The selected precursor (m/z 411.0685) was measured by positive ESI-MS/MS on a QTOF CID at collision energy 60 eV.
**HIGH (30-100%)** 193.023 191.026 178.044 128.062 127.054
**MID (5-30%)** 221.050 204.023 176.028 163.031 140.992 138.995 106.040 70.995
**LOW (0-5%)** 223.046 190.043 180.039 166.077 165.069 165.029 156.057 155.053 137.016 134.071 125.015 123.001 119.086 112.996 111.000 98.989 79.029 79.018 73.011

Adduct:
[M+H]+
Molecular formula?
C20H15ClN4O2S
Best-matching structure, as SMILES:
Cc1nc(-c2ncccn2)sc1C(=O)NCc1ccc(-c2ccc(Cl)cc2)o1
